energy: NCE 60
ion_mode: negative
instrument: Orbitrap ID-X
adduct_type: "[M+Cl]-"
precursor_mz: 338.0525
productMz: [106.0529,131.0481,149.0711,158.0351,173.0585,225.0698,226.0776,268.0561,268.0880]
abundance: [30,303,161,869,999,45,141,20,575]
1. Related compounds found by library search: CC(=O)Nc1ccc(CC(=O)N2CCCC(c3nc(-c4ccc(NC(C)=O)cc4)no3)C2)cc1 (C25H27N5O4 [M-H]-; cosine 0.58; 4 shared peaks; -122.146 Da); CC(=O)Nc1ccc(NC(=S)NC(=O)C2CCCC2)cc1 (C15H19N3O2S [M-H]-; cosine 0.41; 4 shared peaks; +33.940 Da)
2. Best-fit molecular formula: C15H14FN3OS
3. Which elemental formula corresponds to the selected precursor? C15H14ClFN3OS-
4. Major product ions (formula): 149.0711 C8H9N2O-
5. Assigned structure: CC(=O)Nc1ccc(NC(=S)Nc2ccc(F)cc2)cc1
